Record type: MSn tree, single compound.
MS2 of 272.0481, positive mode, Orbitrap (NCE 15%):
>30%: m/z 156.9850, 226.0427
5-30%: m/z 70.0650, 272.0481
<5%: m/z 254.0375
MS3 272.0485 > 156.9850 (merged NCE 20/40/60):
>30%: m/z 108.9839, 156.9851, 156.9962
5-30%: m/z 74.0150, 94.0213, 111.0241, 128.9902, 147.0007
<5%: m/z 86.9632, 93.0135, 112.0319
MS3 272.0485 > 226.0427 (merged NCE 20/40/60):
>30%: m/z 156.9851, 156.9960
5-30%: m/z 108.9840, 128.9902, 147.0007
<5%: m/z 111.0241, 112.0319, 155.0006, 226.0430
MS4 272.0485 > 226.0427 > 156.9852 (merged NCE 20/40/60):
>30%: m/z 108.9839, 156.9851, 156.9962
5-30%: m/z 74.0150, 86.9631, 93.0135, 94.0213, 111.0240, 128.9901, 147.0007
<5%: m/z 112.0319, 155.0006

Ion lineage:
C12H12ClFNO3+ -(C5H9NO2)-> C7H3ClFO+
C12H12ClFNO3+ -(CH2O2)-> C11H10ClFNO+ -(C4H7N)-> C7H3ClFO+
Precursor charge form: [M+H]+
Provide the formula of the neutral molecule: C12H11ClFNO3
Please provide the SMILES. O=C(O)C1CCCN1C(=O)c1cccc(F)c1Cl
